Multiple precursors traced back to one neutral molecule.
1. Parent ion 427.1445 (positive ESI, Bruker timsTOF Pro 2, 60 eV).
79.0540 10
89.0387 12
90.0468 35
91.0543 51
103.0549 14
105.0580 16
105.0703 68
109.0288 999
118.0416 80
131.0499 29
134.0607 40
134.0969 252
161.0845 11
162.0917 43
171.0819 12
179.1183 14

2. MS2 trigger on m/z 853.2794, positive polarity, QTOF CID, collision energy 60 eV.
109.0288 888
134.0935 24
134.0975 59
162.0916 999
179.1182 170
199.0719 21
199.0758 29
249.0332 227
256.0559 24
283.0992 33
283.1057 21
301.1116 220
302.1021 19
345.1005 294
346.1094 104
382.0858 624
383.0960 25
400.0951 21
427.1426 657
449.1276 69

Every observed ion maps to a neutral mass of 426.1372 from 427.1445 as [M+H]+, 426.1361 from 853.2794 as [2M+H]+.
{"formula": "C21H22N4O4S", "fragments": "from the [M+H]+ precursor, 162.0917 C10H12NO+; 134.0969 C9H12N+; 134.0607 C8H8NO+; 109.0288 C6H5O2+; 91.0543 C7H7+", "smiles": "c1cc(C(=O)Nc2nc(CC(=O)NCc3ccc(C(=O)N(C)C)cc3)cs2)c(C)o1"}
